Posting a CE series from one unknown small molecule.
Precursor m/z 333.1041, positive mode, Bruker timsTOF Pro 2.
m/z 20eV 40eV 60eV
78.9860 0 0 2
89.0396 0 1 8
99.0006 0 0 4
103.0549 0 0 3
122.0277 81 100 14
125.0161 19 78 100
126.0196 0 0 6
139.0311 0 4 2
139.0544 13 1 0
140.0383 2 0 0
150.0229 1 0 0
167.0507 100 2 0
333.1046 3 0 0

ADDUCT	[M+H]+
FRAGMENTS	122.0277 C3H8NO2S+
FORMULA	C14H21ClN2O3S
SMILES	CC(NS(C)(=O)=O)C(=O)NC(C)(C)Cc1ccccc1Cl
